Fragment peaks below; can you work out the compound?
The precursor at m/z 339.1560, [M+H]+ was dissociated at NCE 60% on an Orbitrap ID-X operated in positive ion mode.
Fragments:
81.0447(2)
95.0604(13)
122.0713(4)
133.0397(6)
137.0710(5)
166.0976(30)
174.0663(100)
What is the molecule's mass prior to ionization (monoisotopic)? 338.1491. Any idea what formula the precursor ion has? C17H19N6O2+. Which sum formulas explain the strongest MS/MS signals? 174.0663 C9H8N3O+, 166.0976 C8H12N3O+, 133.0397 C7H5N2O+. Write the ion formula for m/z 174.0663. C9H8N3O+. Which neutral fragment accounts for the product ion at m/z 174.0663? C8H11N3O. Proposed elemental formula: C17H18N6O2. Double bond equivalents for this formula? 12. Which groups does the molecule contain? amide, aniline nitrogen, benzene ring, morpholine, imidazole, pyrimidine. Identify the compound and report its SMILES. Cc1nc2ccc(NC(=O)c3cc(N4CCOCC4)ncn3)cc2[nH]1.
